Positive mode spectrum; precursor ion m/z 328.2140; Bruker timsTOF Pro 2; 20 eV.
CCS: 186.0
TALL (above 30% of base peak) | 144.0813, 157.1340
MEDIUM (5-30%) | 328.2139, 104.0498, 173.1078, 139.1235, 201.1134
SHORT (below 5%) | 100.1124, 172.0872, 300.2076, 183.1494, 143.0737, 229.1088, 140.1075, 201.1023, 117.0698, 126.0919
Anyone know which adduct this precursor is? [M+H]+. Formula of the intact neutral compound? C18H25N5O. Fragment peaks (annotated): 201.1134 C11H13N4+; 183.1494 C10H19N2O+; 172.0872 C10H10N3+; 157.1340 C8H17N2O+; 139.1235 C8H15N2+; 100.1124 C6H14N+. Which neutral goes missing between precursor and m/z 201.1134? C7H13NO. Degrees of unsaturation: 9. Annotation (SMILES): CC(NCC(=O)N1CCCCCC1)c1cn(-c2ccccc2)nn1.
